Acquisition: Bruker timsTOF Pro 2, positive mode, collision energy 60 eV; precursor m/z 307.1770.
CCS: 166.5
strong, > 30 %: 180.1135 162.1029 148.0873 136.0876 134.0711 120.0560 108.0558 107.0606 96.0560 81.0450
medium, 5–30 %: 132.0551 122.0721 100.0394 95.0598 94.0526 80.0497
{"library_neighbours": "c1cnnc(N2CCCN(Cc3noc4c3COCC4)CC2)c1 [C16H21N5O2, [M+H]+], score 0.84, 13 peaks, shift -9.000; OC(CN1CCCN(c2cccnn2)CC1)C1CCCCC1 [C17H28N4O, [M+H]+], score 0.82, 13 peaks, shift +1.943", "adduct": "[M+H]+", "formula": "C15H22N4O3", "fragments": "162.1029 C9H12N3+, 136.0876 C7H10N3+, 134.0711 C7H8N3+, 120.0560 C6H6N3+, 108.0558 C5H6N3+", "groups": "lactone, tertiary amine, morpholine", "smiles": "C1(=O)OCCC1N1CCOC(CN(CC)c2cccnn2)C1"}
